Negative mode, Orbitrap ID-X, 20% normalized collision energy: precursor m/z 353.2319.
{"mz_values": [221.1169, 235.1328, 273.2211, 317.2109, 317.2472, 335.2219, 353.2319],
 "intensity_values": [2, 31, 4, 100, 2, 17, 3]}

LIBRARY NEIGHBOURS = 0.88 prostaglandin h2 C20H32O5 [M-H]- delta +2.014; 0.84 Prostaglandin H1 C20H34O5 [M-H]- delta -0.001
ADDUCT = [M-H]-
NEUTRAL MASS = 354.2406
CANDIDATE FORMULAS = C21H35FOS (-0.2 ppm), C13H31FN6O4 (+0.3 ppm), C14H27FN10 (-3.5 ppm), C20H34O5 (-4.1 ppm); 12 CHNOPSFCl formulas within 5 ppm
FORMULA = C20H34O5
CLASS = Fatty Acyls
SMILES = CCCCCC(O)C=CC1C(O)CC(=O)C1CCCCCCC(=O)O
NAME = alprostadil
REPORTED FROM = Larix sibirica, Homo sapiens
